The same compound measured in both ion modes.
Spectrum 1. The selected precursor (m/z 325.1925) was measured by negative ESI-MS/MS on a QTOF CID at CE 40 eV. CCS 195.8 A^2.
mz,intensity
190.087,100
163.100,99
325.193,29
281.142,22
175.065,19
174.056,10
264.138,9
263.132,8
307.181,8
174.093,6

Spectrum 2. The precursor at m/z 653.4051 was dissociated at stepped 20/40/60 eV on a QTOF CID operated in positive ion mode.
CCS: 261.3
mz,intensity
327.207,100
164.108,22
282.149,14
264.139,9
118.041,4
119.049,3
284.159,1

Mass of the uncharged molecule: 326.1998 from 325.1925 as [M-H]-; 326.1989 from 653.4051 as [2M+H]+.
{"formula": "C20H26N2O2", "fragments": "from the [M-H]- precursor, 281.142 C18H19NO2-; 190.087 C11H12NO2-; 175.065 C10H9NO2-; 174.056 C10H8NO2-; 163.100 C10H13NO-", "name": "N-(5-tert-butyl-2-hydroxyphenyl)-4-[(dimethylamino)methyl]benzamide", "smiles": "CN(C)Cc1ccc(C(=O)Nc2cc(C(C)(C)C)ccc2O)cc1"}
